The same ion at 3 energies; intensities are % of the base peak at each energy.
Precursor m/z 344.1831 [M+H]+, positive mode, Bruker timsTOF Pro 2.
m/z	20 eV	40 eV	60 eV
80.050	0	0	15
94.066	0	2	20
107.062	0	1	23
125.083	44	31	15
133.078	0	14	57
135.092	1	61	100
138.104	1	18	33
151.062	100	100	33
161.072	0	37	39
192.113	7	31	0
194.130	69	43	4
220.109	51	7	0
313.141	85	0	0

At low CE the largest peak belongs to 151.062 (C6H7N4O+); by high CE, 135.092 (C8H11N2+) is largest.
{"fragments": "313.141 C15H17N6O2+, 220.109 C11H14N3O2+, 194.130 C10H16N3O+, 192.113 C10H14N3O+, 161.072 C9H9N2O+, 151.062 C6H7N4O+, 138.104 C7H12N3+, 135.092 C8H11N2+", "formula": "C16H21N7O2", "smiles": "Cc1c(C2C(C(=O)Nc3nncn3C3CC3)CC(=O)N2C)cnn1C"}
